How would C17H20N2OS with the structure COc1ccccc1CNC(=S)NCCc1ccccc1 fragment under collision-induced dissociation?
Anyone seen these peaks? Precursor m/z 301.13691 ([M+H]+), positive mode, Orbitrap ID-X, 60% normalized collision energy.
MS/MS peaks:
strong (>30%): 91.05389 [C7H7+] 121.06450 [C8H9O+]
medium (5-30%): 93.06955 [C7H9+] 105.06953 [C8H9+] 109.06446 [C7H9O+] 119.06008
weak (<5%): 65.03827 [C5H5+] 107.04881 [C7H7O+]
